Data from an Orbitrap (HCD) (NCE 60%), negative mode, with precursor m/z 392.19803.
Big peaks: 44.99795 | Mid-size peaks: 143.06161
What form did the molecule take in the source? [M+HCOO]-
Neutral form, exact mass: 347.1998
Candidate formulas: C22H25N3O (+0.2 ppm), C14H27ClFN7 (-0.6 ppm), C14H26F5N3O (+0.6 ppm), C10H28F2N7O2P (-3.4 ppm); 13 CHNOPSFCl formulas within 5 ppm
Based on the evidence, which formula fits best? C22H25N3O
Putative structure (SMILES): O=C(CCCc1ccccc1)NCCCn1ccnc1-c1ccccc1
